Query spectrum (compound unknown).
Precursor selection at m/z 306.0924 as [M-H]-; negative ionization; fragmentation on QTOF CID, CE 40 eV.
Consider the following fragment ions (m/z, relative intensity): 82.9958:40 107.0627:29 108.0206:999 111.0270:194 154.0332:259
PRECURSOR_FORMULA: C14H16N3O3S-. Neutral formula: C14H17N3O3S. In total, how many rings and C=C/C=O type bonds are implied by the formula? 8. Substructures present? carboxylic acid, amide, thiophene, pyrazole. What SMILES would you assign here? CCc1ccsc1C(=O)Nc1ccn(C(C)(C)C(=O)O)n1.
